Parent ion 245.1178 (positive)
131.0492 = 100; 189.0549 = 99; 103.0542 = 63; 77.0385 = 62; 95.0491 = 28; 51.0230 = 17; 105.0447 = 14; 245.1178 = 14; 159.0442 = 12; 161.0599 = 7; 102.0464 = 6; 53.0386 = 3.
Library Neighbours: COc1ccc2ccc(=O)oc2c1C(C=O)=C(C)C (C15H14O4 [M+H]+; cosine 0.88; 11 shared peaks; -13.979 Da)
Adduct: [M+H]+
Formula: C15H16O3
Fragments: 189.0549 C11H9O3+; 161.0599 C10H9O2+; 159.0442 C10H7O2+; 131.0492 C9H7O+; 103.0542 C8H7+; 102.0464 C8H6+; 77.0385 C6H5+; 51.0230 C4H3+
Neutral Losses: C4H8 (butene) to 189.0549
Diagnostic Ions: 77.0385 = phenyl
Np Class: Shikimates and Phenylpropanoids; Coumarins; Simple coumarins
Groups: methoxy, benzene ring, prenyl
Smiles: COc1ccc2ccc(=O)oc2c1CC=C(C)C
Name: Osthole
Main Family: Apiaceae
Instrument: Orbitrap ID-X, MSn scans merged into one pseudo-MS2
Collision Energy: NCE 15/20/40/60 merged
